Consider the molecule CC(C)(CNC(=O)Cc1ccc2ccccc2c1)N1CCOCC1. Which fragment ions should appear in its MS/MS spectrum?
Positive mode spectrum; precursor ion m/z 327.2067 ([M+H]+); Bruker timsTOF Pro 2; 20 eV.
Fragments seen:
strong (>30%): 327.2073 [C20H27N2O2+] 240.1390 [C16H18NO+]
medium (5-30%): 207.1611 72.0810 [C4H10N+] 88.0760 [C4H10NO+]
weak (<5%): 141.0697 [C11H9+]
Ion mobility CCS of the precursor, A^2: 182.1
